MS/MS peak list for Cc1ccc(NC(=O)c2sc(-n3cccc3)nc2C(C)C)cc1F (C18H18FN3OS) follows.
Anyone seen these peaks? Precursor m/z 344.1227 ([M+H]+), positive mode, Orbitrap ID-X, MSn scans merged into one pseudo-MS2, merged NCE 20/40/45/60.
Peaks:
DOMINANT | 344.122, 219.059
INTERMEDIATE | 193.079, 191.064, 178.056, 177.048, 110.006, 99.026, 93.045, 65.038
MINOR | 218.098, 152.016, 124.021, 91.054, 85.010, 68.049, 58.995, 55.054, 44.979
